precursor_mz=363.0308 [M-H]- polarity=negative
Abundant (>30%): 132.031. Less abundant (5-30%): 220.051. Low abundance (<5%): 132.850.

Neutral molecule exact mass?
364.0397
Molecular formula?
C15H13ClN4O3S
Determine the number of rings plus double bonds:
11
Which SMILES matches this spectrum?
COc1ccc(-n2nnnc2S(=O)(=O)Cc2ccc(Cl)cc2)cc1
Compound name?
5-[(4-chlorophenyl)methanesulfonyl]-1-(4-methoxyphenyl)-1H-1,2,3,4-tetrazole
Instrument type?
Bruker timsTOF Pro 2
Which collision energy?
40 eV
Collision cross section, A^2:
186.0
